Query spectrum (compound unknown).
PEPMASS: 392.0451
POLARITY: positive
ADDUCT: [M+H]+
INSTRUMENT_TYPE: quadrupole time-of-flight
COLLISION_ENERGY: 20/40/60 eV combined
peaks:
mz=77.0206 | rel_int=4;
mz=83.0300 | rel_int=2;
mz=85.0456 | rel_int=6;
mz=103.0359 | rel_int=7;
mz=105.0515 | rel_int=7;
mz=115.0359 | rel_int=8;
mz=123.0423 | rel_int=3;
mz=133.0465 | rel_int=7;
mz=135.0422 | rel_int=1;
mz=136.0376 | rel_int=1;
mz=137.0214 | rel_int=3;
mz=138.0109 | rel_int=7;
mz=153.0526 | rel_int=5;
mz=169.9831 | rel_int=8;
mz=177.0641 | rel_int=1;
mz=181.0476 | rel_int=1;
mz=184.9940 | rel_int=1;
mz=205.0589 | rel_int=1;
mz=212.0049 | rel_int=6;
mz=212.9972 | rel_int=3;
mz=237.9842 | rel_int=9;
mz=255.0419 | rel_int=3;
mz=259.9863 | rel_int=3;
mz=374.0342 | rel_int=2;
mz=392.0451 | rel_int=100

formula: C15H13ClF3N3O2S
groups: amide, benzene ring, trifluoromethyl, aryl chloride
smiles: O=C(Nc1nc(-c2ccccc2Cl)ns1)C1(C(F)(F)F)CCOCC1
